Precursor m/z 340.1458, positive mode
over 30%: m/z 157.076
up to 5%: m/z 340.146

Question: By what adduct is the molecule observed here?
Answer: [M+H]+
Question: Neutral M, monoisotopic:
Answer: 339.1383
Question: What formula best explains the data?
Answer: C19H18FN3O2
Question: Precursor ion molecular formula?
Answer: C19H19FN3O2+
Question: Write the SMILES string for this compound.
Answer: C(c1ccn(-c2ccccc2)n1)N(C)C(=O)c1cccc(OC)c1F
Question: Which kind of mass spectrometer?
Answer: Orbitrap ID-X
Question: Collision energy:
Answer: 15% (normalized)
